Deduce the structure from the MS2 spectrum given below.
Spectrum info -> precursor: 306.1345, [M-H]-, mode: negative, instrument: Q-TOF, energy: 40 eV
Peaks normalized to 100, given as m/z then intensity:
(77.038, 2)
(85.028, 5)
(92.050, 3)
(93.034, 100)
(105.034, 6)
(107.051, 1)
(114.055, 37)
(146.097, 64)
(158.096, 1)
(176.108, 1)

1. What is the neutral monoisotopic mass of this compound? 307.1420
2. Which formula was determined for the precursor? C16H20NO5-
3. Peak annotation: 146.097 C10H12N-; 114.055 C5H8NO2-; 105.034 C7H5O-; 93.034 C6H5O-; 85.028 C4H5O2-
4. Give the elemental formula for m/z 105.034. C7H5O-
5. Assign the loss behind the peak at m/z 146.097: C6H8O5
6. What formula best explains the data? C16H21NO5
7. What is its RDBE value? 7
8. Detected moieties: carboxylic acid, amide, alcohol, benzene ring
9. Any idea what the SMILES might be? CC1(C(=O)O)CN(C(=O)C(Oc2ccccc2)C(C)(C)O)C1
